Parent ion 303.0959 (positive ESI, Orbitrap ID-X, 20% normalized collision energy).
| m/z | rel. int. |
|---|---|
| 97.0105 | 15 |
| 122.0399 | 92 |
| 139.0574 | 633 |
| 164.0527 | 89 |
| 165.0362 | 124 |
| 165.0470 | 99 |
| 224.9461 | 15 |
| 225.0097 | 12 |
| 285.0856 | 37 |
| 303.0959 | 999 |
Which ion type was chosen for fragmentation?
[M+H]+
What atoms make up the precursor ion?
C16H16FN2OS+
What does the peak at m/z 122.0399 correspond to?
C7H5FN+
Which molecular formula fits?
C16H15FN2OS
Which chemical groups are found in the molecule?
amide, benzene ring, thiophene, aryl fluoride
Write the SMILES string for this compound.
O=C(NN=Cc1cccc(F)c1)c1csc2c1CCCC2
